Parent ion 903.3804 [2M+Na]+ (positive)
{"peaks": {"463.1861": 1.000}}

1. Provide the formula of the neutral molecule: C25H24N6O2
2. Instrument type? Bruker timsTOF Pro 2
3. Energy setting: 40 eV
4. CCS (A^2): 286.5
